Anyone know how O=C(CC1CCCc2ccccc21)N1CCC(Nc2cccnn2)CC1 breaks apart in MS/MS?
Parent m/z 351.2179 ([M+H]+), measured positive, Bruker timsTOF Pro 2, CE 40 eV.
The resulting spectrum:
> 30 %: 84.0816 [C5H10N+] / 96.0562 [C4H6N3+] / 131.0861 [C10H11+] / 179.1294 [C9H15N4+] | 5–30 %: 82.0659 [C5H8N+] / 91.0549 [C7H7+] / 162.1029 [C9H12N3+] | ≤ 5 %: 98.0720 / 145.1016 [C11H13+]
